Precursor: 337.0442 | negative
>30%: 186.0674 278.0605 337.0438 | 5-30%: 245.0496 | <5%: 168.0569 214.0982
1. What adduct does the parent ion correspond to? [M-H]-
2. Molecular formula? C13H14N4O3S2
3. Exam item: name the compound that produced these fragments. 4-(1,1-dioxo-1lambda6,2-thiazolidin-2-yl)-2-methyl-N-(1,3,4-thiadiazol-2-yl)benzamide
4. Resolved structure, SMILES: Cc1cc(N2CCCS2(=O)=O)ccc1C(=O)Nc1nncs1
5. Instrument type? Bruker timsTOF Pro 2
6. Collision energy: stepped 20/40/60 eV
7. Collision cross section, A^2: 182.9
